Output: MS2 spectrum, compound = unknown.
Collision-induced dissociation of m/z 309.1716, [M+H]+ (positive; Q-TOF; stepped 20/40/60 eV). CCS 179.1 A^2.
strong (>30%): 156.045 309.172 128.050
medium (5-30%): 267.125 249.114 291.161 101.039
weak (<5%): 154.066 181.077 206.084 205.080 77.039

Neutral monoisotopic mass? 308.1637. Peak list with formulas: 291.161 C18H19N4+; 267.125 C15H15N4O+; 249.114 C15H13N4+; 156.045 C10H6NO+; 128.050 C9H6N+. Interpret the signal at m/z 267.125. C15H15N4O+. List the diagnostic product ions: 77.039 = phenyl. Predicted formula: C18H20N4O. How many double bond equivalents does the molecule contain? 11. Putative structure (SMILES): Cc1nn(C(C)C)c(C)c1NC(=O)c1cccc2cccnc12. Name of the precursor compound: N-[3,5-dimethyl-1-(propan-2-yl)-1H-pyrazol-4-yl]quinoline-8-carboxamide.
